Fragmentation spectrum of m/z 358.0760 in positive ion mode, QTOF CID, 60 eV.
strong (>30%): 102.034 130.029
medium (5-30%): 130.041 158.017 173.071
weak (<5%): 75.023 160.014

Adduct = [M+H]+
Formula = C18H13ClFN3O2
Groups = amide; lactam; nitrile; benzene ring; piperazine; aryl fluoride; aryl chloride
Smiles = N#Cc1cccc(C(=O)N2CCNC(=O)C2c2c(F)cccc2Cl)c1
